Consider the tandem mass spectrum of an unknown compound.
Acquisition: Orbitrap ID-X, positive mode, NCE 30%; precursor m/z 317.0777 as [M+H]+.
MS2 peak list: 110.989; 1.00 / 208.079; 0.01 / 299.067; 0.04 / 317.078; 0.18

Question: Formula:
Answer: C16H16N2OS2
Question: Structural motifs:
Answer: amide; benzene ring; thiophene; thiazole
Question: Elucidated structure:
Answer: CCCCc1ccc2nc(NC(=O)c3cccs3)sc2c1
